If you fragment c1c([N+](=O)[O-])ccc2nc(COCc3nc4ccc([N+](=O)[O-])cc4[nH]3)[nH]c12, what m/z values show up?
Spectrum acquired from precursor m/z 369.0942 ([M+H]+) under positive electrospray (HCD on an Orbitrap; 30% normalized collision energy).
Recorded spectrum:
194.0563   13 C8H8N3O3+ / 192.0405   100 C8H6N3O3+ / 178.0614   23 C8H8N3O2+ / 176.0457   25 C8H6N3O2+ / 161.0585   4 C8H7N3O+ / 146.0476   3 C8H6N2O+
